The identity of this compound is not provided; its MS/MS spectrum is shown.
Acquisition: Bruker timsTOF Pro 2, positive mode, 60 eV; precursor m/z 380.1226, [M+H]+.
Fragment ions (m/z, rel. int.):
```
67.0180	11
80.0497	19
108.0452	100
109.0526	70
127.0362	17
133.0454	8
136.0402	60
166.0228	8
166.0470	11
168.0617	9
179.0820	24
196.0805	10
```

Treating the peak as [M+H]+ leaves a neutral of 380.1226 - 1.0073 = 379.1153 Da.
124 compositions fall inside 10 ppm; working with C18H16F3N3O3 (+2.5 ppm; RDBE 11).
Fragment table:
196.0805 C10H10F2N2+, loss of C8H7FNO3
179.0820 C9H11N2O2+, loss of C9H6F3NO
109.0526 C6H7NO+, loss of C12H10F3N2O2
80.0497 C5H6N+, loss of C13H11F3N2O3
67.0180 C4H3O+, loss of C14H14F3N3O2
Correct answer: Cc1cc(C(=O)N2CCNC(=O)C2c2ccc(C(F)(F)F)cc2)cc(O)n1 with formula C18H16F3N3O3
